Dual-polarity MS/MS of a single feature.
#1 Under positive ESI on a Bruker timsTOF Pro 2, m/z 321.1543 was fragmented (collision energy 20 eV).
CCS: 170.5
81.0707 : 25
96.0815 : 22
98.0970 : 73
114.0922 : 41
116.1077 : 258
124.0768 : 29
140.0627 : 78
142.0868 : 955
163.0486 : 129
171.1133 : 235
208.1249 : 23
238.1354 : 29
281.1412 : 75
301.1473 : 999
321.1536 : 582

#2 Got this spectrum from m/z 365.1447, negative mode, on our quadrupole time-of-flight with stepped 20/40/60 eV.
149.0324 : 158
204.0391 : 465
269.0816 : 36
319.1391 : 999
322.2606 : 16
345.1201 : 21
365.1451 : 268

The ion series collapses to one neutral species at 320.1470 from 321.1543 as [M+H]+; 320.1465 from 365.1447 as [M+HCOO]-.
- Formula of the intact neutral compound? C13H19F3N4O2
- Fragment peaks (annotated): from the [M+HCOO]- precursor, 319.1391 C13H18F3N4O2-, 204.0391 C7H5F3N3O-
- Inferred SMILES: CC1CN(C(=O)NCc2cn(C)nc2C(F)(F)F)CC1CO
